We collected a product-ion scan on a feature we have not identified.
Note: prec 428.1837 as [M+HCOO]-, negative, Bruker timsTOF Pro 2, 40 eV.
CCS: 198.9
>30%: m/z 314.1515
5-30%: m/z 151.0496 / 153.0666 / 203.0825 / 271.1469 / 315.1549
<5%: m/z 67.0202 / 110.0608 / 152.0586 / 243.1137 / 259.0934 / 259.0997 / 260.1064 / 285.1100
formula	C21H25N3O4
name	N-{[3-(ethylcarbamoyl)phenyl]methyl}-1-(furan-2-carbonyl)piperidine-2-carboxamide
smiles	CCNC(=O)c1cccc(CNC(=O)C2CCCCN2C(=O)c2ccco2)c1
